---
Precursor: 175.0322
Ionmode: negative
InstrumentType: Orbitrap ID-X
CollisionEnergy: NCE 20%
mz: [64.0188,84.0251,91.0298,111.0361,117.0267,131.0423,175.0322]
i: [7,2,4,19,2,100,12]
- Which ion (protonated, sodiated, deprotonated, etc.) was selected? [M-H]-
- Neutral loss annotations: CO2 (carbon dioxide) to 131.0423
- Give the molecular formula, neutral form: C6H6F2N2O2
- Propose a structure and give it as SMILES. Cn1ncc(C(=O)O)c1C(F)F
